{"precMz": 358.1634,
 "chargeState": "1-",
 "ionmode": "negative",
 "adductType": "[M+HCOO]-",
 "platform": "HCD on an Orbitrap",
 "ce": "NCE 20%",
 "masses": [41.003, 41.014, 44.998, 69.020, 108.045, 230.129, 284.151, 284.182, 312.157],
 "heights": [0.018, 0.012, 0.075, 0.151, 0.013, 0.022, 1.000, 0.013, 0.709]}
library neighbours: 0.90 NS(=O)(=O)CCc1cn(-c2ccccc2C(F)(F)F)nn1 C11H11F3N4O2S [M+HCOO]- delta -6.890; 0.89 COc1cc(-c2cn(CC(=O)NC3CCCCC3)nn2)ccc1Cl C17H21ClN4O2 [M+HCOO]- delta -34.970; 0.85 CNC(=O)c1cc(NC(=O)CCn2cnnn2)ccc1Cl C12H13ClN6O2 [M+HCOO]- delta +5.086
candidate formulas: C15H19N7O (+0.3 ppm), C13H28ClNO5 (-1.3 ppm), C15H27N3S2 (+1.8 ppm), C12H28FN3OS2 (-1.9 ppm), C13H29FNO2PS (+3.6 ppm); 15 CHNOPSFCl formulas within 5 ppm
formula: C15H19N7O
fragments: 312.157 C15H18N7O-; 69.020 CHN4-
smiles: CC(C)c1nc2cc(NC(=O)CCn3cnnn3)ccc2n1C
